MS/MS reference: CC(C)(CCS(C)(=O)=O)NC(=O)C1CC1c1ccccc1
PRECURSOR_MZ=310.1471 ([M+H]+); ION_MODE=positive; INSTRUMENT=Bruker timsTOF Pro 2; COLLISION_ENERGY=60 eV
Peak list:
strong (>30%): 91.054 115.055 127.055
medium (5-30%): 77.039 81.001 117.070 126.046
weak (<5%): 69.070 101.039 144.058 145.065
